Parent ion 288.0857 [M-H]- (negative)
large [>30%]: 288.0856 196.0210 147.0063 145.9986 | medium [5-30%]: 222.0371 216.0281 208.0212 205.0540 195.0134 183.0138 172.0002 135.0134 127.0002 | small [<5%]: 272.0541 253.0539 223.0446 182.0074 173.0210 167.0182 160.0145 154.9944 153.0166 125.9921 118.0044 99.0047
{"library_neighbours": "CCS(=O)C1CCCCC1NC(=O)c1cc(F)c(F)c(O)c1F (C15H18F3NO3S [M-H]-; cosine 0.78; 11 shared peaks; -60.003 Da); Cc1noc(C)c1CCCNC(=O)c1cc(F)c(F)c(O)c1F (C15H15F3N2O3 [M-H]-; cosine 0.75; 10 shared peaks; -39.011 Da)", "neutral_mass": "289.0926", "formula": "C13H14F3NO3", "fragments": "196.0210 C9H4F2NO2-; 195.0134 C9H3F2NO2-; 147.0063 C6H2F3O-; 145.9986 C6HF3O-; 127.0002 C6HF2O-", "smiles": "CC1CCOCCN1C(=O)c1cc(F)c(F)c(O)c1F", "instrument": "Bruker timsTOF Pro 2", "collision_energy": "40 eV", "ccs": "160.8"}
